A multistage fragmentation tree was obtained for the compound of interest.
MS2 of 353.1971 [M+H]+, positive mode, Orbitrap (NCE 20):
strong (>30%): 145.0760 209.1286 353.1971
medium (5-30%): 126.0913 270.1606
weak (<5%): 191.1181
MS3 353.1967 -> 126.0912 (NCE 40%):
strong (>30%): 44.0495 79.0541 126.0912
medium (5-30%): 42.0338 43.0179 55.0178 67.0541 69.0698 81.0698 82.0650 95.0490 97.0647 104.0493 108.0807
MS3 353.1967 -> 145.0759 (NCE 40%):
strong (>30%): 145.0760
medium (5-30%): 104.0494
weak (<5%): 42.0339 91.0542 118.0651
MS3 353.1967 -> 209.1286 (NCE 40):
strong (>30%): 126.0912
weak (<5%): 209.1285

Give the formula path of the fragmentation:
C20H25N4O2+ -(C13H13N3O)-> C7H12NO+
C20H25N4O2+ -(C11H16N2O2)-> C9H9N2+
C20H25N4O2+ -(C9H8N2)-> C11H17N2O2+
formula	C20H24N4O2
smiles	c1cnc(-c2ccccc2)n1CC1CC(O)C(NCc2cc(C)on2)C1
